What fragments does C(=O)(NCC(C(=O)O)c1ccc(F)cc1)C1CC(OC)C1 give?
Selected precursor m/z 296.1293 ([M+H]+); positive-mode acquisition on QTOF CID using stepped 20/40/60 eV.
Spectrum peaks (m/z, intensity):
[113.061]=100 C6H9O2+
[121.046]=47 C8H6F+
[146.041]=76 C9H5FN+
[164.052]=43 C9H7FNO+
[218.098]=54 C13H13FNO+
[264.103]=95 C14H15FNO3+
[278.119]=47 C15H17FNO3+
[296.130]=44 C15H19FNO4+
